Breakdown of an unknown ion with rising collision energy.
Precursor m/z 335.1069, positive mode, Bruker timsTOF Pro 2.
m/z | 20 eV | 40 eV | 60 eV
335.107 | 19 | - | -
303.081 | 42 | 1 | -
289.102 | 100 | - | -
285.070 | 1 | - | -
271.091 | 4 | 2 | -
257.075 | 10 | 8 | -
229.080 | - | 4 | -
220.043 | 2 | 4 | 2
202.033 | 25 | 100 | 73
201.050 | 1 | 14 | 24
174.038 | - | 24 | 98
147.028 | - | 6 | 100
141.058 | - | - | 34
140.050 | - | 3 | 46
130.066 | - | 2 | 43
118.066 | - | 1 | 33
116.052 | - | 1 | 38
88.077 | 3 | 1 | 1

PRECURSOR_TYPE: [M+H]+. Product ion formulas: 303.081 C15H15N2O3S+, 289.102 C15H17N2O2S+, 257.075 C14H13N2OS+, 202.033 C11H8NOS+, 201.050 C11H9N2S+, 174.038 C10H8NS+. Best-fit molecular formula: C16H18N2O4S. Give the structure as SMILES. c1ccc(C)c(-c2nc(C(=O)NC(C)(COC)C(=O)O)cs2)c1.
